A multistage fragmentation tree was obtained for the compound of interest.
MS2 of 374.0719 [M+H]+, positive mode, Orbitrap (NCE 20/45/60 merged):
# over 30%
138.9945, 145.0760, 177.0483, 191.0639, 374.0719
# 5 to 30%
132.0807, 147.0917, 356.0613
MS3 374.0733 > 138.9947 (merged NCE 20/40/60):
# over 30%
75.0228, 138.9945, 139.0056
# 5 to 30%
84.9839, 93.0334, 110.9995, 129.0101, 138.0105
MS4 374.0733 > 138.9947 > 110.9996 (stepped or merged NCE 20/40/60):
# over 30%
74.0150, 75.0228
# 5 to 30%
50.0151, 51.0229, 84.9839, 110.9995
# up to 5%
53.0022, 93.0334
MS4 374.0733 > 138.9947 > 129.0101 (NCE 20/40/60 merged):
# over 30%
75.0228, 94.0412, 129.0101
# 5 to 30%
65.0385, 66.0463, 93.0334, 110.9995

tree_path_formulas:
C18H17ClN3O2S+ -(C11H13N3OS)-> C7H4ClO+ -(CO)-> C6H4Cl+
From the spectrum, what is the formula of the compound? C18H16ClN3O2S. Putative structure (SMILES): Cc1ccc(C)c(N2C(=O)CSC2=NNC(=O)c2ccccc2Cl)c1.
